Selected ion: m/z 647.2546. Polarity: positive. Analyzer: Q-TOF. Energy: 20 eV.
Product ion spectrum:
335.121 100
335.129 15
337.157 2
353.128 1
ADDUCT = [2M+Na]+
FORMULA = C15H16N6O2
PRECURSOR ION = C30H32N12NaO4+
